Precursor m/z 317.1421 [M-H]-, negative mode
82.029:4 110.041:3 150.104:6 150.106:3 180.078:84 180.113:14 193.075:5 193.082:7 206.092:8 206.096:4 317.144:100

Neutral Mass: 318.1492
Formula: C16H19FN4O2
Fragments: 206.092 C10H12N3O2-; 180.113 C9H14N3O-; 180.078 C8H10N3O2-; 150.104 C8H12N3-; 110.041 C6H5FN-; 82.029 C4H4NO-
Rdbe: 9
Groups: lactam; secondary amine; urea; benzene ring; piperidine; piperazine; pyrrolidine
Smiles: O=C(NC1C2CNCC21)N1CCN(c2cccc(F)c2)C(=O)C1
Name: N-[(1R,5S,6R)-3-azabicyclo[3.1.0]hexan-6-yl]-4-(3-fluorophenyl)-3-oxopiperazine-1-carboxamide
Instrument: Bruker timsTOF Pro 2
Collision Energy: 20 eV
Ccs: 183.7
